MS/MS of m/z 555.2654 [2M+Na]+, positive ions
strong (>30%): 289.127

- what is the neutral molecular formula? C12H18N4O3
- Can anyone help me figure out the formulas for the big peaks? 289.127 C12H18N4NaO3+
- Instrument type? Bruker timsTOF Pro 2
- Energy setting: 40 eV
- CCS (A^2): 235.3
